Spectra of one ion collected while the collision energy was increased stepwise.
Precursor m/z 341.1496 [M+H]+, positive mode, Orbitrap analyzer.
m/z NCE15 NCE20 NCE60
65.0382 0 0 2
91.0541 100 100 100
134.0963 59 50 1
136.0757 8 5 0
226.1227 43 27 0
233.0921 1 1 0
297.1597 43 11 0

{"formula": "C19H20N2O4", "smiles": "CC(NC(=O)OCc1ccccc1)C(=O)NCC(=O)c1ccccc1"}
